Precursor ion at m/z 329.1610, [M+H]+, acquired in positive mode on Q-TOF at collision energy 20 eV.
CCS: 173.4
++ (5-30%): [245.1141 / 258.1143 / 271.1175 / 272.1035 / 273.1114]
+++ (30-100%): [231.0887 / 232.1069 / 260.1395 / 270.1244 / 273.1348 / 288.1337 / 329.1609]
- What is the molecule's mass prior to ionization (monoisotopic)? 328.1535
- Formula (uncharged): C17H20N4O3
- What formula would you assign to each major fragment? 273.1348 C14H17N4O2+; 271.1175 C14H15N4O2+; 231.0887 C11H11N4O2+
- Give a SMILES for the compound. CCc1onc(C)c1NC(=O)c1cc(C(C)C)nc2onc(C)c12
